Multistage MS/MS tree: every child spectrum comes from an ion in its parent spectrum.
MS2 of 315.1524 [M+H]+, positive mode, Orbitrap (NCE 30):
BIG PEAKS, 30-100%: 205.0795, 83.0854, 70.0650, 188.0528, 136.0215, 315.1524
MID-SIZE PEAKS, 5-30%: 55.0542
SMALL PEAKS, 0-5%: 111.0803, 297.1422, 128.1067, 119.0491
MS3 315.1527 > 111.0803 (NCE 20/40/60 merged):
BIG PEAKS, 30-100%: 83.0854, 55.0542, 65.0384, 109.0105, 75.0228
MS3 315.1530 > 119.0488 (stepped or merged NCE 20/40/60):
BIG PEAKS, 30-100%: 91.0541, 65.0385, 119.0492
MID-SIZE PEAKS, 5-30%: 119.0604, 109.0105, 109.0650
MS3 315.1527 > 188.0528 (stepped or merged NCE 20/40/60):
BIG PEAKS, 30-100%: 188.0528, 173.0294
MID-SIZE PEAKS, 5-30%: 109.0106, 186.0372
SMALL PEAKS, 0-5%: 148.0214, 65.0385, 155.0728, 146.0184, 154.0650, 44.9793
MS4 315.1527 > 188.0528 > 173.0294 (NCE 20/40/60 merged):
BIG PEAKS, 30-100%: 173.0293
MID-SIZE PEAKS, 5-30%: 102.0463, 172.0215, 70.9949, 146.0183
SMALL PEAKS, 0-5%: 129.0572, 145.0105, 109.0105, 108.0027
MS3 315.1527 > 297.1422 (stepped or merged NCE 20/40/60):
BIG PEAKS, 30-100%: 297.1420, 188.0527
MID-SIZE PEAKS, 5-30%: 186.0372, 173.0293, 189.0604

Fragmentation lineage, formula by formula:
C18H23N2OS+ -(C11H12N2S)-> C7H11O+
C18H23N2OS+ -(C10H16N2S)-> C8H7O+
C18H23N2OS+ -(C7H13NO)-> C11H10NS+ -(CH3)-> C10H7NS+
C18H23N2OS+ -(H2O)-> C18H21N2S+
{"formula": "C18H22N2OS", "smiles": "O=C(C1CCCCC1)N1CCCC1c1nc2ccccc2s1"}
